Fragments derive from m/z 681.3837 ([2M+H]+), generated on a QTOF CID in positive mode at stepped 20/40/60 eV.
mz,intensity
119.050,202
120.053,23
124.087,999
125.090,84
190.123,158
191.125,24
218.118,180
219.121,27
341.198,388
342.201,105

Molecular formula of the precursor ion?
C38H49N8O4+
So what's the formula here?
C19H24N4O2
rdbe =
10
Substructures:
amide; benzene ring; pyrazole
Canonical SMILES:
Cc1ccccc1C(=O)NC(C(=O)N1CCc2[nH]ncc2C1)C(C)C
